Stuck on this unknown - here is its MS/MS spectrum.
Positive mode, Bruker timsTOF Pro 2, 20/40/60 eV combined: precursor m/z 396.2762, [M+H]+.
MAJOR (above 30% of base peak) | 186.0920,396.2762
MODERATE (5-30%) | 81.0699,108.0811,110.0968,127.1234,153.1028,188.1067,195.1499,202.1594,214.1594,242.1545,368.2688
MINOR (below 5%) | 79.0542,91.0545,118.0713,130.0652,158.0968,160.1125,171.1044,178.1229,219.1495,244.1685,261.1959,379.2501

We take [M+H]+, so the intact neutral weighs 396.2762 - 1.0073 = 395.2689 Da.
23 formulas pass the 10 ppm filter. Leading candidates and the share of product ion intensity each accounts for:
C15H35ClFN9 +0.3 ppm, 62%
C23H33N5O +1.0 ppm, 99%
C20H34FN5O2 -1.8 ppm, 61%
Of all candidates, C23H33N5O explains the product ions best (+1.0 ppm, RDBE 10).
So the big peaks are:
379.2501 C23H31N4O+, loss of ammonia (H3N)
153.1028 C8H13N2O+, loss of C15H21N3
127.1234 C7H15N2+, loss of C16H19N3O
110.0968 C7H12N+, loss of C16H22N4O
108.0811 C7H10N+, loss of C16H24N4O
91.0545 C7H7+, loss of C16H27N5O
81.0699 C6H9+, loss of C17H25N5O
Substructures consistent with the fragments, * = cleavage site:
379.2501 *C1CCC2CN(C(=O)c3nnn(-c4ccc(C(C)(C)C)cc4)c3CCC)CC12
153.1028 *C(=O)N1CC2CCC(N)C2C1
127.1234 *N1CC2CCC(N)C2C1
108.0811 *C1CCC2CN(*)CC12
Solution: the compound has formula C23H33N5O and SMILES CCCc1c(C(=O)N2CC3CCC(N)C3C2)nnn1-c1ccc(C(C)(C)C)cc1.
